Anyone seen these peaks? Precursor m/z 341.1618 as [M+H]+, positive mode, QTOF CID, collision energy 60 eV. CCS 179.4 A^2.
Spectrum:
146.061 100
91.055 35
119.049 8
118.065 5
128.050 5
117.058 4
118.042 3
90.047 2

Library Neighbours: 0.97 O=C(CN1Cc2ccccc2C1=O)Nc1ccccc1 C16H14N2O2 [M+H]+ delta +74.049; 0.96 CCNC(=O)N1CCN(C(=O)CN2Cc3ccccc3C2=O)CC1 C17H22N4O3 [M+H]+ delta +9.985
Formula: C18H20N4O3
Fragments: 146.061 C9H8NO+; 128.050 C9H6N+; 119.049 C8H7O+; 118.065 C8H8N+; 117.058 C8H7N+; 91.055 C7H7+
Smiles: O=C(CN1Cc2ccccc2C1=O)NC1CCCC1Oc1cn[nH]c1
